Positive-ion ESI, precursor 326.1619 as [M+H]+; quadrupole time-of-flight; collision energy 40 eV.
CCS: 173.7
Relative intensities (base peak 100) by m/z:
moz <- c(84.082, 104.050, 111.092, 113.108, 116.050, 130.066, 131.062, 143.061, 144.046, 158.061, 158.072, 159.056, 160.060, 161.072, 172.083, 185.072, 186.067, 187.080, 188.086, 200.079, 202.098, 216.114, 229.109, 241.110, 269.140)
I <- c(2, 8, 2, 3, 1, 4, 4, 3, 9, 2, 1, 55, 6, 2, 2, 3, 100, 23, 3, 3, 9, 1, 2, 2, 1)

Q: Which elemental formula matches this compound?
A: C17H19N5O2
Q: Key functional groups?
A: amide; lactam; benzene ring; piperazine
Q: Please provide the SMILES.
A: n1(-c2ccc(C)cc2C(=O)N2CCN(C3CC3)C(=O)C2)cnnc1
